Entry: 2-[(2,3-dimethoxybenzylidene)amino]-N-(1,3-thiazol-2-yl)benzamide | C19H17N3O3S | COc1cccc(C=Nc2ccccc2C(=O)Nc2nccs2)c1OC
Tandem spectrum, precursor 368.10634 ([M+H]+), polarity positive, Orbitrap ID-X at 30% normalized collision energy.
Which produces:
SMALL, <5%: m/z 249.06886
MEDIUM, 5-30%: m/z 120.04408 [C7H6NO+],132.04411 [C8H6NO+]
LARGE, >30%: m/z 268.09641 [C16H14NO3+]
